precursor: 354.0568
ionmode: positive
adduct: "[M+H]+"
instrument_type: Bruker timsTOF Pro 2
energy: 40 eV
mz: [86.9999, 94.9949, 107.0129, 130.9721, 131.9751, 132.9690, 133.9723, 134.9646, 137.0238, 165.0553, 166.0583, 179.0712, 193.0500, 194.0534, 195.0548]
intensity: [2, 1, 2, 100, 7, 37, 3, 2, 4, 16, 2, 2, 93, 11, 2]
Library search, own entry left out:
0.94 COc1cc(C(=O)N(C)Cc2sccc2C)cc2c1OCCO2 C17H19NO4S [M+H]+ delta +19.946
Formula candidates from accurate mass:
C8H18Cl2FN5O3S (+1.1 ppm), C9H15F4N3O3S2 (+1.2 ppm), C16H16ClNO4S (+1.9 ppm), C13H12ClN5O5 (-9.0 ppm); 119 CHNOPSFCl formulas within 10 ppm
What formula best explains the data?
C16H16ClNO4S
Structural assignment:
COc1cc(C(=O)N(C)Cc2ccc(Cl)s2)cc2c1OCCO2
